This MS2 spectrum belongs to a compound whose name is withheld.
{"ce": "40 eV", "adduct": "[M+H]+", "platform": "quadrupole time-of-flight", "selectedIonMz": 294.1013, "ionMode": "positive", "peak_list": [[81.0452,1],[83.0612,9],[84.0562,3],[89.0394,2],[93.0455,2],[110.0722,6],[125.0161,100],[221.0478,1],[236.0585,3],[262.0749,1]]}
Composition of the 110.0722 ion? C5H8N3+
Determine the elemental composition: C14H16ClN3O2
Which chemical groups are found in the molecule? amide; methoxy; benzene ring; pyrazole; aryl chloride
Proposed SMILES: COCCn1cc(NC(=O)Cc2ccccc2Cl)cn1
